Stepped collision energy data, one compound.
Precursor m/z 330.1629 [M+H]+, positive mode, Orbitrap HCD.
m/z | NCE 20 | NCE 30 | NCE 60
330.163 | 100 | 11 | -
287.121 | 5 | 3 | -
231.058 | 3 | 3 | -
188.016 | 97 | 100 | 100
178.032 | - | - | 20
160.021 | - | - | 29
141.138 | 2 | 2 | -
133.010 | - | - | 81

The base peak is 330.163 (C18H24N3OS+) when the collision energy is low and 188.016 (C10H6NOS+) when it is high.
FRAGMENTS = 188.016 C10H6NOS+; 160.021 C9H6NS+
FORMULA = C18H23N3OS
SMILES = CC(C)CN1CCN(C(=O)c2ccc(-c3cccs3)nc2)CC1
NAME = 1-(2-METHYLPROPYL)-4-[6-(THIOPHEN-2-YL)PYRIDINE-3-CARBONYL]PIPERAZINE
